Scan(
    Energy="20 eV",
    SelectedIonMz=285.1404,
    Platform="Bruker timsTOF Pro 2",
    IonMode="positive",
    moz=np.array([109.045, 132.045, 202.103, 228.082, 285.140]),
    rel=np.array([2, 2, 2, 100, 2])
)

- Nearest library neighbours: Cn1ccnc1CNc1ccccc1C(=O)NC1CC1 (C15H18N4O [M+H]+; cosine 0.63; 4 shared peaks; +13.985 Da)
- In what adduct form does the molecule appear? [M+H]+
- Neutral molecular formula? C17H17FN2O
- Anyone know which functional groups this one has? amide, aniline nitrogen, benzene ring, aryl fluoride
- Compound: N-cyclopropyl-2-{[(3-fluorophenyl)methyl]amino}benzamide
- Give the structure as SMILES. c1cccc(C(=O)NC2CC2)c1NCc1cccc(F)c1
